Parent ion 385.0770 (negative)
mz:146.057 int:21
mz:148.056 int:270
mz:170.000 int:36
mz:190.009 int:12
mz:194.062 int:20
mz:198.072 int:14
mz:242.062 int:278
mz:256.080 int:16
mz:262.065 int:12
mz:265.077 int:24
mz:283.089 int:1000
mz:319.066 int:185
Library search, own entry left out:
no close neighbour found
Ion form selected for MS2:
[M+HCOO]-
Mass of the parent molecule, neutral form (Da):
340.0790
Possible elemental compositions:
C16H15ClF2N2O2 (-0.6 ppm), C13H18F2O6S (-1.2 ppm), C14H11F3N4O3 (+1.4 ppm), C11H17F5O4S (+6.0 ppm), C10H17ClF4N2O4 (-7.4 ppm); 104 CHNOPSFCl formulas within 10 ppm
Molecular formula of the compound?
C16H15ClF2N2O2
Proposed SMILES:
Cc1noc(Cl)c1CCC(=O)NC1CC1c1c(F)cccc1F
Which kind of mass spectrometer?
Bruker timsTOF Pro 2
Which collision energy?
20 eV
Collision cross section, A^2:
189.7
